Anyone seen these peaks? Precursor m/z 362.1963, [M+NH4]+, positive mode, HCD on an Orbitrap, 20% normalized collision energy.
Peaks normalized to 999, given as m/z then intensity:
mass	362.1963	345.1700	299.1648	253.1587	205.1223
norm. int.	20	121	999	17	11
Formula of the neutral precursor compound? C20H24O5. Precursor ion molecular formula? C20H28NO5+. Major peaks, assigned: 345.1700 C20H25O5+, 299.1648 C19H23O3+. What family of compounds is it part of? Lactones / Delta valerolactones. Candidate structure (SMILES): O=C1OC(c2ccoc2)CC12C(C)CCC1(C)C3(C)CCC21OC3=O. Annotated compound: Isochiliolide lactone.
